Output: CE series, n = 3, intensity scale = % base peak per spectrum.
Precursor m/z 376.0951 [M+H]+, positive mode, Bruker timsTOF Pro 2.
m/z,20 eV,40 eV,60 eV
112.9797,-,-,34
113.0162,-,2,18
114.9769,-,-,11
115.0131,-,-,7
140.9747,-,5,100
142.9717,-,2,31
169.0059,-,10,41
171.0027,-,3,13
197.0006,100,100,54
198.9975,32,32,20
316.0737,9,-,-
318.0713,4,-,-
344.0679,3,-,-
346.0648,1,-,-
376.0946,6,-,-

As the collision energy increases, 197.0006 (C9H6ClO3+) gives way to 140.9747 (C6H2ClO2+) as the dominant ion.
FORMULA	C19H18ClNO5
SMILES	C(Cc1ccccc1)(NC(=O)c1cc(Cl)c2c(c1)OCCO2)C(=O)OC
